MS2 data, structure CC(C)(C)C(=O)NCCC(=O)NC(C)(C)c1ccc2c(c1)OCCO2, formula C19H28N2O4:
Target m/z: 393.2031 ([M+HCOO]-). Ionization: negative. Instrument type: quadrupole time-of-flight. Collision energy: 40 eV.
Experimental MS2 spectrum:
Tall [over 30%]: 100.0766,234.1140,246.1114,347.1967. Medium [5 to 30%]: 98.0600,198.0445,206.0811,246.1065.
Collision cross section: 199.3
